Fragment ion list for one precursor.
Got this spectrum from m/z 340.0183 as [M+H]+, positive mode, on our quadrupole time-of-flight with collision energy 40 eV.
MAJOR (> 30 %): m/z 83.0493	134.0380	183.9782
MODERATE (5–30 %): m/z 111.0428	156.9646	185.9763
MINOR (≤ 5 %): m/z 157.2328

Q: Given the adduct [M+H]+, what is the neutral mass? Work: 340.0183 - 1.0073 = 339.0110 Da.
The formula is C14H14BrNO4 (+1.2 ppm, RDBE 8).
Interpreting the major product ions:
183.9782 C7H7BrN+, loss of C7H8O4
134.0380 C8H6O2+, loss of C6H9BrNO2
83.0493 C5H7O+, loss of C9H8BrNO3
Structural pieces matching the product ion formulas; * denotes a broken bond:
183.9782 *NC(*)c1ccccc1Br
134.0380 *c1ccccc1C(*)C(=O)O
83.0493 *C1C2COCC12
Result: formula C14H14BrNO4, SMILES O=C(O)C(NC(=O)C1C2COCC21)c1ccccc1Br
